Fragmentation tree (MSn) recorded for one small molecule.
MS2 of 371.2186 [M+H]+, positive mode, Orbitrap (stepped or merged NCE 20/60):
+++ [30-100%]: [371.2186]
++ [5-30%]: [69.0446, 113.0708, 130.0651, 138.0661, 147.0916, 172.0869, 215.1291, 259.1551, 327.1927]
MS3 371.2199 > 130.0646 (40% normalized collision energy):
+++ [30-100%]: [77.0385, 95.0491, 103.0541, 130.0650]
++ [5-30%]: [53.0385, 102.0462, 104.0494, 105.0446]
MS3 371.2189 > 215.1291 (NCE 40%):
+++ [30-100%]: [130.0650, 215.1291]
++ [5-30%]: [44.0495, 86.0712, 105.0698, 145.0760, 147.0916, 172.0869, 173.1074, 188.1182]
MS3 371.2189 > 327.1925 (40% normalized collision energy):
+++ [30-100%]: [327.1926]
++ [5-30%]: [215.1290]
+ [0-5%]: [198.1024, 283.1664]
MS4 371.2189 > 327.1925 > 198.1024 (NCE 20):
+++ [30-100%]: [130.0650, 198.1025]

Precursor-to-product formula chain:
C19H27N6O2+ -(C2H4O)-> C17H23N6O+
{"formula": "C19H26N6O2", "smiles": "Cc1ccc(C)c(Nc2nc(N3CCOCC3)nc(N3CCOCC3)n2)c1", "name": "N-(2,5-dimethylphenyl)-4,6-di(morpholin-4-yl)-1,3,5-triazin-2-amine"}
